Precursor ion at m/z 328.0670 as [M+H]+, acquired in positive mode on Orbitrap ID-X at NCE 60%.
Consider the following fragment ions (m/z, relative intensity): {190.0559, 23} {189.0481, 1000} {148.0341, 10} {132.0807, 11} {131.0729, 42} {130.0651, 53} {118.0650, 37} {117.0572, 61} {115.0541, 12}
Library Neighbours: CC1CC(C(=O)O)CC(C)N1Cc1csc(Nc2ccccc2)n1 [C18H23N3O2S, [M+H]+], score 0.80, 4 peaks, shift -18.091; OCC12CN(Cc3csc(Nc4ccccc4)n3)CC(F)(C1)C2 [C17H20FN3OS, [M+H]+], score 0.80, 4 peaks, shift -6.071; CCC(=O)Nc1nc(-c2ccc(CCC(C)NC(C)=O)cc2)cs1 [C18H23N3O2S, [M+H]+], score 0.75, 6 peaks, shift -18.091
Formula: C17H14ClN3S
Precursor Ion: C17H15ClN3S+
Fragments: 189.0481 C10H9N2S+
Smiles: Cc1csc(=NN=Cc2ccccc2Cl)n1-c1ccccc1
